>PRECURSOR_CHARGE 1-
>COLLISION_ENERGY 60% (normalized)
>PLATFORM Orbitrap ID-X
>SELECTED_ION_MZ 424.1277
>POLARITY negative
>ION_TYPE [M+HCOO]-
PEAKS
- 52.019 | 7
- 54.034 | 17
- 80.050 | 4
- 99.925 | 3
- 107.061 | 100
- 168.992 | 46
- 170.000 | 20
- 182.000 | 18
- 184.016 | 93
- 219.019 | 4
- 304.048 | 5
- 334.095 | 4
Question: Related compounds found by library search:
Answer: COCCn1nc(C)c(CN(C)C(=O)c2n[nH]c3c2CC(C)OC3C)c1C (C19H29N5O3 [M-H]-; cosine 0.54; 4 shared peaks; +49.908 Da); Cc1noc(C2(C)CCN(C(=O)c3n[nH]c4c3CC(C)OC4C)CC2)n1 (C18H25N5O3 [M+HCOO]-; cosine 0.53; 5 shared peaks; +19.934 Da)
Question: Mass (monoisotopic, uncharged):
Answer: 379.1299
Question: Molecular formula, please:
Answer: C18H22ClN3O4
Question: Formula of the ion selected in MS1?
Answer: C19H23ClN3O6-
Question: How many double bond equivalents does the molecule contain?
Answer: 9
Question: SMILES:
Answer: COc1cc(CNC(=O)c2n[nH]c3c2CC(C)OC3C)cc(Cl)c1OC
